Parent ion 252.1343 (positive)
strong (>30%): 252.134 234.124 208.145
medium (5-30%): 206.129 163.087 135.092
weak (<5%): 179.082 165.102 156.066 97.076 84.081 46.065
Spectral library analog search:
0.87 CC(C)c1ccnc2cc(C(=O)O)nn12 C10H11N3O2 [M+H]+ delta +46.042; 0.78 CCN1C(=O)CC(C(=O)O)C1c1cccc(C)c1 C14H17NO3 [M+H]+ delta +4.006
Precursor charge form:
[M+H]+
Neutral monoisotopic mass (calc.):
251.1270
Formulas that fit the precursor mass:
C12H17N3O3 (+0.1 ppm), C10H19F2N3S (+1.0 ppm), C7H18ClN7O (+3.5 ppm), C9H18FN3O4 (-4.4 ppm)
Composition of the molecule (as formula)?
C12H17N3O3
Annotate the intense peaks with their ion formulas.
234.124 C12H16N3O2+; 208.145 C11H18N3O+; 206.129 C11H16N3O+; 163.087 C9H11N2O+; 135.092 C8H11N2+
2D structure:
CCN1C(=O)CC(C(=O)O)C1c1cnn(C)c1C
Instrument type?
Orbitrap ID-X
Which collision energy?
NCE 15%
